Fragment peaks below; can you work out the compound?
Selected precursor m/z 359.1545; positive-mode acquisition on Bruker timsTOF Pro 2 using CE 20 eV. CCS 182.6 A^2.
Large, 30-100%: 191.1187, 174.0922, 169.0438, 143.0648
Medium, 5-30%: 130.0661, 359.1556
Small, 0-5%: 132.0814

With [M+H]+ as the ion type, we get M = 359.1545 - 1.0073 = 358.1472.
Elemental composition C18H22N4O2S (+2.4 ppm, RDBE 10), picked from 77 formulas within 10 ppm.
MS2 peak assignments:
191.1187 C11H15N2O+, loss of C7H8N2OS
174.0922 C11H12NO+, loss of C7H11N3OS
169.0438 C7H9N2OS+, loss of C11H14N2O
143.0648 C6H11N2S+, loss of C12H12N2O2
132.0814 C9H10N+, loss of C9H13N3O2S
130.0661 C9H8N+, loss of C9H15N3O2S; indolylmethyl (quinolinium)
Which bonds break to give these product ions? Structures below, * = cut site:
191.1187 *NC(CO)Cc1c[nH]c2ccccc12
174.0922 *C(CO)Cc1c[nH]c2ccccc12
169.0438 *C(=O)Nc1ncc(C(C)C)s1
143.0648 *Nc1ncc(C(C)C)s1
Identification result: 1-[1-hydroxy-3-(1H-indol-3-yl)propan-2-yl]-3-[5-(propan-2-yl)-1,3-thiazol-2-yl]urea (C18H22N4O2S) with SMILES N(C(=O)NC(CO)Cc1c[nH]c2ccccc12)c1ncc(C(C)C)s1.
